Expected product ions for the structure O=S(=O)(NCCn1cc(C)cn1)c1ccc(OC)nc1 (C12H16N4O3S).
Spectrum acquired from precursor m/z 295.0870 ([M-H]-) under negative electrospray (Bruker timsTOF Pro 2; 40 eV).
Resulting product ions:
Major, over 30%	81.045
Moderate, 5 to 30%	108.045, 171.996, 185.002, 187.018
Minor, up to 5%	92.013, 93.021, 156.983, 172.006
